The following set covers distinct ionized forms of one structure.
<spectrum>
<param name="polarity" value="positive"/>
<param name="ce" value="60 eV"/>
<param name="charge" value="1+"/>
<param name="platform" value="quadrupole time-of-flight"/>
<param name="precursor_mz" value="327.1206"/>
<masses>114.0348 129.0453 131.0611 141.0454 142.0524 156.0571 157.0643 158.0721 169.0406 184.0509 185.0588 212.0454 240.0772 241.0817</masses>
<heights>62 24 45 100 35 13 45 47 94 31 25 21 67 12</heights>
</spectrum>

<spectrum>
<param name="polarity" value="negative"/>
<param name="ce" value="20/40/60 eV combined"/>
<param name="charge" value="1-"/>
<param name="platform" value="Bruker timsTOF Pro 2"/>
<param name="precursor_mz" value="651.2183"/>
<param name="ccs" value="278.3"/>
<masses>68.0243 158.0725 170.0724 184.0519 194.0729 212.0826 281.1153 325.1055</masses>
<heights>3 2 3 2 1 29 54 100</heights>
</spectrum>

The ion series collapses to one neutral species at 326.1133 from 327.1206 as [M+H]+, 326.1128 from 651.2183 as [2M-H]-.
1. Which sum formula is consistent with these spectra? C15H14N6O3
2. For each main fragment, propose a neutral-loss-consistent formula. from the [M+H]+ precursor, 240.0772 C13H10N3O2+, 169.0406 C10H5N2O+, 158.0721 C9H8N3+, 141.0454 C9H5N2+, 114.0348 C8H4N+
3. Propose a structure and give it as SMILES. O=C(CCn1cncn1)Nc1cccc(-n2ccc(C(=O)O)n2)c1
4. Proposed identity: 1-{3-[3-(1H-1,2,4-triazol-1-yl)propanamido]phenyl}-1H-pyrazole-3-carboxylic acid
